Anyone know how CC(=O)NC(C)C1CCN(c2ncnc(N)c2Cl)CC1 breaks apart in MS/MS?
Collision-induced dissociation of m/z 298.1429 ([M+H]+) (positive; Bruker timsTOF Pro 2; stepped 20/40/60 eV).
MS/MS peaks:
#mass|INTENSITY
100.990|3
145.029|3
157.028|54
171.044|11
239.107|14
298.145|100
